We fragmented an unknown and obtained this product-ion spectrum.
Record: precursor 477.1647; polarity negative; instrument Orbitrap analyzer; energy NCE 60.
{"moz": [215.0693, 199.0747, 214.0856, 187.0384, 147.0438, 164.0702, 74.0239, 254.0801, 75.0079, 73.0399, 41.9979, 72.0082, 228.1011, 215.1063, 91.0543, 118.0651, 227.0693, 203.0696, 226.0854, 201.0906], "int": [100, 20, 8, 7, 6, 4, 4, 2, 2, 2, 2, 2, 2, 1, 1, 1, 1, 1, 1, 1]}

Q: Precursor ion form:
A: [M-H]-
Q: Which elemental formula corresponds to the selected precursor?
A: C26H25N2O7-
Q: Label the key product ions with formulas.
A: 214.0856 C13H12NO2-, 199.0747 C13H11O2-, 187.0384 C11H7O3-, 164.0702 C9H10NO2-, 147.0438 C9H7O2-
Q: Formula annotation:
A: C26H26N2O7
Q: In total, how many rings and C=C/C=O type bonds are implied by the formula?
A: 15
Q: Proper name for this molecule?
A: EiM07-17378
Q: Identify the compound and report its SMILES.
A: O=C(COc1ccc2c3c(c(=O)oc2c1)CCCC3)NCC(=O)NC(Cc1ccccc1)C(=O)O
